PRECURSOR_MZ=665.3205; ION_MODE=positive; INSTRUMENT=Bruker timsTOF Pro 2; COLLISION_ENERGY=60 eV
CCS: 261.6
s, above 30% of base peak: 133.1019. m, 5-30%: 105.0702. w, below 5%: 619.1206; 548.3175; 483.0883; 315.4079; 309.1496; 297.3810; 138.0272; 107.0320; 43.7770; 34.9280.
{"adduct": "[2M+H]+", "formula": "C18H24N2O2S", "smiles": "Cc1cc(C)c(CNCCc2ccc(S(N)(=O)=O)cc2)c(C)c1"}
